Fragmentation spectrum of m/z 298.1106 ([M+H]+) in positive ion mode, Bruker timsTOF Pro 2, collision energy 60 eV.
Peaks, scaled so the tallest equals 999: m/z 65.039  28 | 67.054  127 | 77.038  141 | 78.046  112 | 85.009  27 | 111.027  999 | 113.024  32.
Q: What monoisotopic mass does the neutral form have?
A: 297.1035
Q: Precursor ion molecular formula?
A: C14H20NO4S+
Q: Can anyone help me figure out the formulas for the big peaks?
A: 113.024 C5H5O3+, 111.027 C6H7S+, 67.054 C5H7+
Q: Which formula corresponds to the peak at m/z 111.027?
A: C6H7S+
Q: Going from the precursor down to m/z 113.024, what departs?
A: C9H15NOS
Q: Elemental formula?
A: C14H19NO4S
Q: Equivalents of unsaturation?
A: 6
Q: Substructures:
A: carboxylic acid; amide; thiophene
Q: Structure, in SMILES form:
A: CC(C(=O)N(CC(=O)O)C1CCOCC1)c1cccs1
